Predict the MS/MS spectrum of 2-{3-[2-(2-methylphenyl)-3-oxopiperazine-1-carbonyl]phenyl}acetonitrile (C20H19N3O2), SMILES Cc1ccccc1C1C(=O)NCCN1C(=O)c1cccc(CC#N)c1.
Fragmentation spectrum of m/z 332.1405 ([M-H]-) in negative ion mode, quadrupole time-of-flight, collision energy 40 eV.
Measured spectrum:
115.043	11	C8H5N-
116.051	100	C8H6N-
146.061	10	C9H8NO-
159.057	33	C9H7N2O-
171.056	10	C10H7N2O-
172.077	16	C11H10NO-
185.072	18	C11H9N2O-
263.119	10	C17H15N2O-
Ion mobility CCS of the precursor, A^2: 183.7
